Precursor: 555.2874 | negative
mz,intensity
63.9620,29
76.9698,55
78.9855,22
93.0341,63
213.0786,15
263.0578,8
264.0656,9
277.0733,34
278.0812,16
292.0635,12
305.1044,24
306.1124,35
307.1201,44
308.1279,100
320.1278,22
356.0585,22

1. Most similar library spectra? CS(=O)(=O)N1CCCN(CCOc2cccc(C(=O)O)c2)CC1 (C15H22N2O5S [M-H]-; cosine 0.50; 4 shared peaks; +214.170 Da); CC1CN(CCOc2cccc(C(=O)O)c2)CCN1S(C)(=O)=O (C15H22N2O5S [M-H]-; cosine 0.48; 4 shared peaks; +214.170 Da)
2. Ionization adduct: [M-H]-
3. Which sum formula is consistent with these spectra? C31H44N2O5S
4. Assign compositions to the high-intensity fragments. 308.1279 C19H18NO3-; 307.1201 C19H17NO3-; 306.1124 C19H16NO3-; 93.0341 C6H5O-; 76.9698 CHO2S-
5. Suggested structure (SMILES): CCCCc1oc2ccc(NS(C)(=O)=O)cc2c1C(=O)c1ccc(OCCCN(CCCC)CCCC)cc1
6. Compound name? Dronedarone
7. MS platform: Orbitrap ID-X
8. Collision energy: NCE 60%
